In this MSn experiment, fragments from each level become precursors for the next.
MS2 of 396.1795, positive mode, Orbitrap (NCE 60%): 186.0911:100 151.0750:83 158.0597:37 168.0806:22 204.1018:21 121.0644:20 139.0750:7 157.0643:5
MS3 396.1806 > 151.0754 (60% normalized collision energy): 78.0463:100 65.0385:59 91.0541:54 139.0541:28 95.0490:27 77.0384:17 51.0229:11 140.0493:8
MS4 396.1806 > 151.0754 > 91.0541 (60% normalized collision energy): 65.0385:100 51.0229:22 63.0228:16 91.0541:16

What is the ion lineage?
C23H26NO5+ -(C14H15NO3)-> C9H11O2+ -(C2H4O2)-> C7H7+
Identify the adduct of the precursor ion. [M+H]+. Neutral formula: C23H25NO5. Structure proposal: COc1ccc(CCC(=O)N2CCCC3(C2)OC(=O)c2ccccc23)c(OC)c1.
